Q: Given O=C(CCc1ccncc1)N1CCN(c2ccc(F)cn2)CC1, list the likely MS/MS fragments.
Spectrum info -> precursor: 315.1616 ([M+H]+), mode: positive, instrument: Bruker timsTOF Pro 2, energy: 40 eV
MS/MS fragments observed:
77.0391	3
78.0346	2
106.0656	100
134.0602	6
139.0669	86
165.0826	4
180.0936	2
182.1089	17
